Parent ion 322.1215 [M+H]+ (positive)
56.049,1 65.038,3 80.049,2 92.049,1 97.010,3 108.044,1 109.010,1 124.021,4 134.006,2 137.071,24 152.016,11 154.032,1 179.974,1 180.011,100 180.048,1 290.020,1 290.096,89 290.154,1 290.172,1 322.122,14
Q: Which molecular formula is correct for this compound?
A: C15H19N3O3S
Q: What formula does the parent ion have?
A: C15H20N3O3S+
Q: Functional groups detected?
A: ester; amide; methoxy; thiophene; pyrazole
Q: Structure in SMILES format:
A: COC(=O)c1c(NC(=O)c2c(C)nn(C)c2C)sc(C)c1C
Q: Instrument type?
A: Orbitrap ID-X
Q: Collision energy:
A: stepped or merged NCE 20/30/60
